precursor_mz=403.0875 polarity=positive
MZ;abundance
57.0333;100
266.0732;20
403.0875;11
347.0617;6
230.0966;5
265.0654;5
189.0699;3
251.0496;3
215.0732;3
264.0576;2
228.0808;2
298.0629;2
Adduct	[M+H]+
Candidate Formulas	C19H19N2O4PS (-0.2 ppm), C20H19ClN2O3S (-0.7 ppm), C14H20ClN6O2PS (+1.9 ppm), C15H21F3O5S2 (+4.9 ppm); 119 CHNOPSFCl formulas within 5 ppm
Formula	C20H19ClN2O3S
Fragments	347.0617 C17H16ClN2O2S+, 266.0732 C17H13ClN+, 230.0966 C17H12N+, 57.0333 C3H5O+
Smiles	c1(-c2cc(C(=O)CC)c(C)n2-c2ccc(S(N)(=O)=O)cc2)ccc(Cl)cc1
Instrument	Orbitrap ID-X, MSn scans merged into one pseudo-MS2
Collision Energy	merged NCE 20/30/40/60
